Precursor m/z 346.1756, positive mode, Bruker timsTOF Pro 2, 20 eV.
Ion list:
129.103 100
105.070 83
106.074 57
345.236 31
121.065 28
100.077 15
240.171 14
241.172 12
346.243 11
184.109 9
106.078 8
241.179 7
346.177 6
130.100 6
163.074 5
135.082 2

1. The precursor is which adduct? [M+H]+
2. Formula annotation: C18H23N3O4
3. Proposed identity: 3-(2-methoxyphenyl)-1-[(2R,3S)-2-methyl-3-(3-methyl-1,2,4-oxadiazol-5-yl)morpholin-4-yl]propan-1-one
4. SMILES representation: COc1ccccc1CCC(=O)N1CCOC(C)C1c1nc(C)no1
